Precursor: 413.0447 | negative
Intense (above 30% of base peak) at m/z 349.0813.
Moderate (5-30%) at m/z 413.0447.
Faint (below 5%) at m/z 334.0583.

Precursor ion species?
[M-H]-
Formulas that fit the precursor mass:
C19H14N2O7S (-0.5 ppm), C11H24ClO10PS (+0.8 ppm), C17H8F2N6O5 (-1.1 ppm), C11H17F2N6O3PS2 (+2.5 ppm), C12H11F5N6O3S (-3.3 ppm); 149 CHNOPSFCl formulas within 5 ppm
Which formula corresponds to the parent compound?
C19H14N2O7S
Q: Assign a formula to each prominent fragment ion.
349.0813 C19H13N2O5-
Characteristic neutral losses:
O2S (sulfur dioxide) to 349.0813
Proposed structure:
O=C1C(=Cc2ccc([N+](=O)[O-])cc2)CS(=O)(=O)CC1=Cc1ccc([N+](=O)[O-])cc1
MS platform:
Orbitrap ID-X
Energy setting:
NCE 20
